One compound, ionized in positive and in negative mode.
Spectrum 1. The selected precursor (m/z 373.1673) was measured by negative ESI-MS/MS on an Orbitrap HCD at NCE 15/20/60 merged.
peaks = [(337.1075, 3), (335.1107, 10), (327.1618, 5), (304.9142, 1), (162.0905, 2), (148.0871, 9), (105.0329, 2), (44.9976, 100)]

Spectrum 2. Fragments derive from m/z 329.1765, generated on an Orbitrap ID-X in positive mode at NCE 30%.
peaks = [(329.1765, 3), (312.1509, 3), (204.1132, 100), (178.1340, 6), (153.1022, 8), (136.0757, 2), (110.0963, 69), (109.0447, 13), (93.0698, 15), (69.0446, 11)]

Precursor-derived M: 328.1691 from 373.1673 as [M+HCOO]-, 328.1692 from 329.1765 as [M+H]+.
- Assigned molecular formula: C18H21FN4O
- Assign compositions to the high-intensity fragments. from the [M+HCOO]- precursor, 327.1618 C18H20FN4O-; 148.0871 C8H10N3-
- Compound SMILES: O=C(NCc1ccc(F)cc1)N1C2CCC1CC(n1cccn1)C2
